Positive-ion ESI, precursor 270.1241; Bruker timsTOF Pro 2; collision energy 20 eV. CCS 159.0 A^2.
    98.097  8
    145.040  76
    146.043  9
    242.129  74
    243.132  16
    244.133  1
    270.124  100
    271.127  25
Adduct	[M+H-NH3]+
Neutral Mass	286.1430
Formula	C15H18N4O2
Precursor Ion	C15H16N3O2+
Fragments	242.129 C14H16N3O+; 145.040 C8H5N2O+; 98.097 C6H12N+
Groups	amide; pyridine; piperidine
Smiles	O=C(c1cc2cccnc2[nH]1)N1CCC(C)CC1C(N)=O
Name	4-methyl-1-{1H-pyrrolo[2,3-b]pyridine-2-carbonyl}piperidine-2-carboxamide
